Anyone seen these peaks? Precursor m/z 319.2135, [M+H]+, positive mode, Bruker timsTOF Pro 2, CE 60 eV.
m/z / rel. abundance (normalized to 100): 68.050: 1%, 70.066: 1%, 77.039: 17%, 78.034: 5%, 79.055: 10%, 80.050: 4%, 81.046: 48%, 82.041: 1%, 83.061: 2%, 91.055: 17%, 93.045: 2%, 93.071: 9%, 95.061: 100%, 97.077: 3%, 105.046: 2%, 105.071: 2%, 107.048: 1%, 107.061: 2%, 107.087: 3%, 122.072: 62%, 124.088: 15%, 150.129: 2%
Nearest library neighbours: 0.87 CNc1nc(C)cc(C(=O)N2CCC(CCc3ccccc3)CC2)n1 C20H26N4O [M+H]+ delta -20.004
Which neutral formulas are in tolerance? C14H27FN4O3 (-1.6 ppm), C17H26N4O2 (+2.0 ppm), C15H31N2O3P (-3.2 ppm), C12H27ClN8 (+4.7 ppm), C10H23FN10O (+6.9 ppm); 13 CHNOPSFCl formulas within 10 ppm
Anyone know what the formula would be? C17H26N4O2
What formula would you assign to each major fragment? 122.072 C6H8N3+; 95.061 C5H7N2+; 77.039 C6H5+
Please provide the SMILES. C1(O)CCCCC1C1CCCN1C(=O)c1cc(C)nc(NC)n1
